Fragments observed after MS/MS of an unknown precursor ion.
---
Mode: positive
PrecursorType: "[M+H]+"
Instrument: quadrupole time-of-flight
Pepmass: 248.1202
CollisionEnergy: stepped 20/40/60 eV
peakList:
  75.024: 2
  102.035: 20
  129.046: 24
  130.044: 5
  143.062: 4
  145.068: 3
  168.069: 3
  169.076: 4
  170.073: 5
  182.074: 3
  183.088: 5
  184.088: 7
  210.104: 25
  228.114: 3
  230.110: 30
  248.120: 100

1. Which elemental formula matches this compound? C13H14FN3O
2. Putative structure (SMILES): OCC1CC(F)CN1c1cnc2ccccc2n1
